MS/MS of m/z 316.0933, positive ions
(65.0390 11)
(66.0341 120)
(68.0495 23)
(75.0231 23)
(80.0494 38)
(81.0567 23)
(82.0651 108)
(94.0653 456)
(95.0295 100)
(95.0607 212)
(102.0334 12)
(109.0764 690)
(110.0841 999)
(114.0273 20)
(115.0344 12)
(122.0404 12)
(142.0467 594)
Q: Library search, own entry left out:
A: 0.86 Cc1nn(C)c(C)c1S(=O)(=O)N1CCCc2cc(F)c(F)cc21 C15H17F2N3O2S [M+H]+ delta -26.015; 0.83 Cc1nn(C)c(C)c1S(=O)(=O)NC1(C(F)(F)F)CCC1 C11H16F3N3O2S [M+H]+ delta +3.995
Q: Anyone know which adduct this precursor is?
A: [M+H]+
Q: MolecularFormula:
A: C13H15F2N3O2S
Q: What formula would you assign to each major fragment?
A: 142.0467 C7H6F2N+; 110.0841 C6H10N2+; 109.0764 C6H9N2+; 95.0607 C5H7N2+; 94.0653 C6H8N+
Q: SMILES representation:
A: Cc1nn(C)c(C)c1S(=O)(=O)N(C)c1cc(F)ccc1F
Q: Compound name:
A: N-(2,5-difluorophenyl)-N,1,3,5-tetramethyl-1H-pyrazole-4-sulfonamide
Q: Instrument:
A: Bruker timsTOF Pro 2
Q: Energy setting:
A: 60 eV
Q: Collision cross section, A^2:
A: 163.4
